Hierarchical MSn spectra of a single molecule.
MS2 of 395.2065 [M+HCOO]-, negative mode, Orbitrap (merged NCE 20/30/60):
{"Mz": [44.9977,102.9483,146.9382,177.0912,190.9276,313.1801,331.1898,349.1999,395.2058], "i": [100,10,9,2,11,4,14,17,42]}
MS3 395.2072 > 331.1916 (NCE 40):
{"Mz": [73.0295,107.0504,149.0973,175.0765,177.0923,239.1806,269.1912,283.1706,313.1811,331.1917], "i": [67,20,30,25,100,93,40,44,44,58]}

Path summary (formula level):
C21H31O7- -(CH4O3)-> C20H27O4-
formula: C20H30O5
smiles: C=C1C(=O)C23C(O)CC4C(C)(C)CCC(O)C4(CO)C2CCC1C3O
name: kamebakaurin
main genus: Isodon
